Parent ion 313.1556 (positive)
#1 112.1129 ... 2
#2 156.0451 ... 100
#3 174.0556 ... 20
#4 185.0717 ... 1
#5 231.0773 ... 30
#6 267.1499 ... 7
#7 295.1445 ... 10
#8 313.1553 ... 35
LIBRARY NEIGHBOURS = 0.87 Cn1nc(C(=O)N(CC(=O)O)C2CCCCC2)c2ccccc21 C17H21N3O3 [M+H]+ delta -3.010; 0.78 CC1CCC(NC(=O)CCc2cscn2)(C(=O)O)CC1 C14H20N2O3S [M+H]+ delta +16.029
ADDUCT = [M+H]+
NEUTRAL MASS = 312.1474
FORMULA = C18H20N2O3
FRAGMENTS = 295.1445 C18H19N2O2+, 231.0773 C12H11N2O3+, 156.0451 C10H6NO+
SMILES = O=C(O)CN(C(=O)c1cccc2cccnc12)C1CCCCC1
INSTRUMENT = Bruker timsTOF Pro 2
COLLISION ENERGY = 20 eV
CCS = 168.7
